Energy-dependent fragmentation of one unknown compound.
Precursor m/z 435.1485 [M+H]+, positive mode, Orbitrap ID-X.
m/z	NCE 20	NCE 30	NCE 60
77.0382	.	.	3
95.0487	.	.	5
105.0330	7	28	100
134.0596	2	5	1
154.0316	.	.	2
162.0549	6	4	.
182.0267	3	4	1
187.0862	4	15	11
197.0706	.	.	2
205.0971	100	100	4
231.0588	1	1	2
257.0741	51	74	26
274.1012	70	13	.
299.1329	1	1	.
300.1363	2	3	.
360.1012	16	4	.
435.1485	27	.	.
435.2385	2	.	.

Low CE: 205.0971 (C11H13N2O2+) most intense. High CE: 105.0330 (C7H5O+) most intense.
Formula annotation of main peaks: 274.1012 C14H16N3OS+, 257.0741 C14H13N2OS+, 205.0971 C11H13N2O2+, 105.0330 C7H5O+. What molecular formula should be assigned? C23H22N4O3S. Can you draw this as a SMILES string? O=C(CNC(=O)c1ccccc1)NCCSc1ccc(C(=O)Nc2ccccc2)cn1. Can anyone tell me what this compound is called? N-PHENYL-6-({2-[2-(PHENYLFORMAMIDO)ACETAMIDO]ETHYL}SULFANYL)PYRIDINE-3-CARBOXAMIDE.
